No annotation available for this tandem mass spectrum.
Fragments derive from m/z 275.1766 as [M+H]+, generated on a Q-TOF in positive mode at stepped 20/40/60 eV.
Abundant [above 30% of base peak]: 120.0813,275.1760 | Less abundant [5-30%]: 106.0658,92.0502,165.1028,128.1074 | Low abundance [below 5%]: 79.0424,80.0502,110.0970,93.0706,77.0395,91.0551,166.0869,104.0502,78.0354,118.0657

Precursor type [M+H]+; M(neutral) = 275.1766 - 1.0073 = 274.1693 Da.
Searched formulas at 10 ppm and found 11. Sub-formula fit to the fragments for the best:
C9H22N8S +1.9 ppm, 82%
C16H22N2O2 +4.4 ppm, 94%
C11H20F2N6 -8.9 ppm, 82%
C9H19FN8O +10.0 ppm, 92%
Parsimony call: C16H22N2O2 (+4.4 ppm, RDBE 7) beats C9H19FN8O, which covers the fragments equally but needs more heteroatom kinds.
Fragments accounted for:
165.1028 C9H13N2O+, loss of C7H10O
128.1074 C7H14NO+, loss of C9H9NO
120.0813 C8H10N+, loss of C8H13NO2
106.0658 C7H8N+, loss of C9H15NO2
92.0502 C6H6N+, loss of C10H17NO2
80.0502 C5H6N+, loss of C11H17NO2
79.0424 C5H5N+, loss of C11H18NO2
Structural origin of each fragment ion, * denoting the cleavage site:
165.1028 *N(*)C(=O)C(C)(C)c1cccnc1
128.1074 *N1C2CCC1C(CO)C2
120.0813 *C(C)(C)c1cccnc1
92.0502 *C1CC2CCC1N2*
In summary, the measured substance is CC(C)(C(=O)N1C2CCC1C(CO)C2)c1cccnc1, of composition C16H22N2O2.
